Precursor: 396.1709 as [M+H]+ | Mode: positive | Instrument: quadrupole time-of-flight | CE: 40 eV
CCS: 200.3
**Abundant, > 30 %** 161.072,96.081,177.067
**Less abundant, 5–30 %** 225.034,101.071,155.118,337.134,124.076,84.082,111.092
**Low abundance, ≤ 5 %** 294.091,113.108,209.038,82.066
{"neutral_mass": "395.1627", "precursor_ion": "C17H26N5O4S+", "fragments": "337.134 C15H21N4O3S+; 161.072 C9H9N2O+; 155.118 C8H15N2O+; 101.071 C4H9N2O+; 96.081 C6H10N+", "diagnostic_ions": "84.082 = tetrahydropyridinium (piperidine type)", "formula": "C17H25N5O4S", "rdbe": "8", "groups": "amide; tertiary amine; sulfonamide; benzene ring; piperidine; imidazole", "smiles": "CNC(=O)CN1CCC(NS(=O)(=O)c2ccc3c(c2)n(C)c(=O)n3C)CC1", "name": "2-[4-(1,3-dimethyl-2-oxo-2,3-dihydro-1H-1,3-benzodiazole-5-sulfonamido)piperidin-1-yl]-N-methylacetamide"}
